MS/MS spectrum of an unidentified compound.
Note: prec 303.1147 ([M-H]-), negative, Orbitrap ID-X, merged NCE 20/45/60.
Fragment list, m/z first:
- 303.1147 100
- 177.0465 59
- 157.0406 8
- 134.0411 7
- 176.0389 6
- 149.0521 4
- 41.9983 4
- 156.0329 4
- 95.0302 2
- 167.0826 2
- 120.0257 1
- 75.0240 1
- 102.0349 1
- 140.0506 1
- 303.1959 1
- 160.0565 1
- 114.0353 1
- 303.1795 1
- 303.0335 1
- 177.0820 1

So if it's [M-H]-, the molecule itself is 303.1147 + 1.0073 = 304.1220 Da.
23 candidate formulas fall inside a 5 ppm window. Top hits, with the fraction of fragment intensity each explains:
C16H17FN2O3 -1.1 ppm, 99%
C10H18FN6O2P +2.3 ppm, 91%
C9H14F2N8O2 +3.9 ppm, 91%
On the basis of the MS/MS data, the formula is C16H17FN2O3 (-1.1 ppm; 9 rings and double bonds).
Diagnostic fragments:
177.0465 C9H6FN2O-, loss of C7H10O2
176.0389 C9H5FN2O-, loss of C7H11O2
157.0406 C9H5N2O-, loss of C7H11FO2
149.0521 C8H6FN2-, loss of C8H10O3
134.0411 C8H5FN-, loss of C8H11NO3
Proposed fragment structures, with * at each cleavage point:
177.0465 *Nc1nc(-c2ccccc2F)co1
176.0389 *Nc1nc(-c2ccccc2F)co1
157.0406 *Nc1nc(-c2ccccc2*)co1
These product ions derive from CC1CC(C(=O)Nc2nc(-c3ccccc3F)co2)CCO1, molecular formula C16H17FN2O3.
Because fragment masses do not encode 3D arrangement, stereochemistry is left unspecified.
